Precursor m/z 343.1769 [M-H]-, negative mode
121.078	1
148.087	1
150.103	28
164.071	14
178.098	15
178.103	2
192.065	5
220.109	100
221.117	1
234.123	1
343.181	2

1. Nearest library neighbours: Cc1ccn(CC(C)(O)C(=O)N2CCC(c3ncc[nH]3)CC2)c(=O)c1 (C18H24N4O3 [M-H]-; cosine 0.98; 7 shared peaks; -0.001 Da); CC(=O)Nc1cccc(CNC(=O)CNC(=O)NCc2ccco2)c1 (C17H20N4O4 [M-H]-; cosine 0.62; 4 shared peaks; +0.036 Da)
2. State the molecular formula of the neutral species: C18H24N4O3
3. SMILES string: C(=O)(N1CCC(c2c[nH]cn2)CC1)C(C)(O)Cn1ccc(C)cc1=O
4. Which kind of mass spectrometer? Bruker timsTOF Pro 2
5. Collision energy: 20 eV
6. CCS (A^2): 181.3
